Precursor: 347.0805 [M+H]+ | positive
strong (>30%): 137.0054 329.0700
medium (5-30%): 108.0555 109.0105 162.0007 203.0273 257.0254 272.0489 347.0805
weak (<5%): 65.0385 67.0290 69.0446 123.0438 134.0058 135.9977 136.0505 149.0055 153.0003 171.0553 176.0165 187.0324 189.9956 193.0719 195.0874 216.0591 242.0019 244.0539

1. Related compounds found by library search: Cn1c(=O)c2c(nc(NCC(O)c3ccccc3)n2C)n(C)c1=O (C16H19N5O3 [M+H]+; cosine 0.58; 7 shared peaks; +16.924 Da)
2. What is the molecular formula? C15H14N4O4S
3. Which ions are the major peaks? 329.0700 C15H13N4O3S+; 272.0489 C13H10N3O2S+; 193.0719 C8H9N4O2+; 137.0054 C7H5OS+; 109.0105 C6H5S+
4. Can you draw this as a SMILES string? Cn1c(=O)c2nc(Sc3ccccc3C(=O)O)n(C)c2n(C)c1=O
5. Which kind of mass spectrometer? Orbitrap ID-X, MSn scans merged into one pseudo-MS2
6. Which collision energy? NCE 20/30/40/60 merged
